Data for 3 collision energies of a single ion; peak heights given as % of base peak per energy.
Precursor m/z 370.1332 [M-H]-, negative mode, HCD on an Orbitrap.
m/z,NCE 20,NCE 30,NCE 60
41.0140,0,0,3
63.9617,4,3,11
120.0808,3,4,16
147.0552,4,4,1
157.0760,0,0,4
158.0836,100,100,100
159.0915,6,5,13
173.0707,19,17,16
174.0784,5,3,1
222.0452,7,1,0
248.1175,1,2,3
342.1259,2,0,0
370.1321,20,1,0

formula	C18H21N5O2S
smiles	c1(-n2cnnn2)c(C)cc(C)c(S(=O)(=O)Nc2c(C)cccc2C)c1C
